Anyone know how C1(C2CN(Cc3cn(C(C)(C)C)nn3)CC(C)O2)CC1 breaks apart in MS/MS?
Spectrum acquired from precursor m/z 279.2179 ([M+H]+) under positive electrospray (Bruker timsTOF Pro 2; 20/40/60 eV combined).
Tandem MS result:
|mass|norm. int.|annotation|
|:---|:---|:---|
|83.0612|29||
|94.0660|57|C6H8N+|
|108.0814|30|C7H10N+|
|110.0972|33|C7H12N+|
|138.1161|40||
|139.0990|80|C6H11N4+|
|142.1236|55|C8H16NO+|
|154.1235|187|C9H16NO+|
|178.1234|33||
|195.1510|95||
|223.1560|999|C11H19N4O+|
|279.2185|592|C15H27N4O+|
Ion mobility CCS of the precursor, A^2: 173.3
